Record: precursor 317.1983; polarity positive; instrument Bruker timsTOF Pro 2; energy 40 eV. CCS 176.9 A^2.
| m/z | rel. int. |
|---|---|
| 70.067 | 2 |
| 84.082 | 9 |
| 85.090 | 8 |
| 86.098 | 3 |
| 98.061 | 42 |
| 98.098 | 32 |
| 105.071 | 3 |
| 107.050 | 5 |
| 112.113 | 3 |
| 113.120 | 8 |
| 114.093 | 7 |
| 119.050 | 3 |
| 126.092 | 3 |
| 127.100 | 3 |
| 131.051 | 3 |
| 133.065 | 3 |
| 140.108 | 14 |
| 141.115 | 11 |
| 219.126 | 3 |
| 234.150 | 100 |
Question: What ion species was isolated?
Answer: [M+H]+
Question: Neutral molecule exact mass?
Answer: 316.1899
Question: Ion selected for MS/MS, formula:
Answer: C17H25N4O2+
Question: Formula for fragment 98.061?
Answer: C5H8NO+
Question: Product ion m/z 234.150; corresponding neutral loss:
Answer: C3H5N3
Question: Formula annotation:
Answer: C17H24N4O2
Question: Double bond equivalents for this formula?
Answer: 8
Question: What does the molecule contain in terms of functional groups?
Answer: tertiary amine; benzene ring; morpholine
Question: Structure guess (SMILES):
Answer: Cn1cnnc1CN1CC(COc2ccccc2)OC(C)(C)C1
